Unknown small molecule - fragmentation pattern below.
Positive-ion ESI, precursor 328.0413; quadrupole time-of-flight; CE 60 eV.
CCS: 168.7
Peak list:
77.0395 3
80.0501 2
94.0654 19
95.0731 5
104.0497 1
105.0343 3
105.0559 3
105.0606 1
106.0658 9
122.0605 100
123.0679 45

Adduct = [M+H]+
Neutral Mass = 327.0332
Precursor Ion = C14H15ClNO4S+
Diagnostic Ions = 77.0395 = phenyl
Formula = C14H14ClNO4S
Smiles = COc1ccc(S(=O)(=O)Nc2ccc(C)c(O)c2)cc1Cl
